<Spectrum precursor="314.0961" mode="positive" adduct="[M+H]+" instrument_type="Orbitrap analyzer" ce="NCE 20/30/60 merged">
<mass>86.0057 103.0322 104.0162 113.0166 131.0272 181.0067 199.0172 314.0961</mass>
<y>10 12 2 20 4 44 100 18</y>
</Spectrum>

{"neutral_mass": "313.0885", "formula": "C16H15N3O2S", "groups": "amide, thioether, benzene ring, pyrimidine", "smiles": "c1nc2n(c(=O)c1C(=O)N1c3ccccc3CC1C)CCS2"}
